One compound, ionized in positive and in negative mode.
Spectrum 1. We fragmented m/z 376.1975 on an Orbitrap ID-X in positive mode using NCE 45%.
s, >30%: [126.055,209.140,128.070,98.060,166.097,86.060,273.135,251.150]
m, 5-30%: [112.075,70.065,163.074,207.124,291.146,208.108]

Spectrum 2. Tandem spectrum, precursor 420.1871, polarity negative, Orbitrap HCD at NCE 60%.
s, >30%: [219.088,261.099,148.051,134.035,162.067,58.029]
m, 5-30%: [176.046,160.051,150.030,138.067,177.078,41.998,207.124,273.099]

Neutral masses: 375.1902 from 376.1975 as [M+H]+; 375.1889 from 420.1871 as [M+HCOO]-.
1. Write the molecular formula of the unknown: C18H25N5O4
2. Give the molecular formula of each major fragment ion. from the [M+HCOO]- precursor, 261.099 C12H13N4O3-, 162.067 C8H8N3O-, 148.051 C7H6N3O-, 134.035 C6H4N3O-, 58.029 C2H4NO-
3. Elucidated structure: c1(OC)ccc(NC(=O)C2CCNC(=O)C2)c(N2CCN(C(C)=O)CC2)n1
4. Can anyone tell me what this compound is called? N-[2-(4-acetylpiperazin-1-yl)-6-methoxypyridin-3-yl]-2-oxopiperidine-4-carboxamide
